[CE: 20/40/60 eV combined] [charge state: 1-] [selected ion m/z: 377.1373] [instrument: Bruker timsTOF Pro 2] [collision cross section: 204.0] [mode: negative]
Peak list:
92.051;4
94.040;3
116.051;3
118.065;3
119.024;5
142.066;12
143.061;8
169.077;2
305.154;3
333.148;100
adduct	[M-H]-
neutral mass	378.1440
precursor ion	C19H17N6O3-
fragments	333.148 C18H17N6O-; 305.154 C17H17N6-; 143.061 C9H7N2-
neutral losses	CO2 (carbon dioxide) to 333.148
formula	C19H18N6O3
rdbe	14
groups	carboxylic acid, amide, benzene ring, piperazine, pyrazole, pyrimidine
smiles	O=C(O)c1cc(C(=O)N2CCN(c3ncccn3)CC2)n(-c2ccccc2)n1
name	1-phenyl-5-[4-(pyrimidin-2-yl)piperazine-1-carbonyl]-1H-pyrazole-3-carboxylic acid
